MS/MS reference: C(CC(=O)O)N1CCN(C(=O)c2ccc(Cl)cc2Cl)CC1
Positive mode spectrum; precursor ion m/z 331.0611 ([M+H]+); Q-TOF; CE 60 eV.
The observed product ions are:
tall, > 30 %: 144.961 172.956. medium, 5–30 %: 108.985 172.968. short, ≤ 5 %: 162.972.
